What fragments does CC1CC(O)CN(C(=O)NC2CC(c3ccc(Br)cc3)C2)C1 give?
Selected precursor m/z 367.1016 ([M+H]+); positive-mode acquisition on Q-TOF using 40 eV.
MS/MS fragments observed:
Tall (over 30%): m/z 98.097 [C6H12N+]
Medium (5 to 30%): m/z 81.070 [C6H9+],116.108 [C6H14NO+],129.071 [C10H9+],130.078 [C10H10+]
Short (up to 5%): m/z 69.070 [C5H9+],79.054 [C6H7+],142.087 [C7H12NO2+]
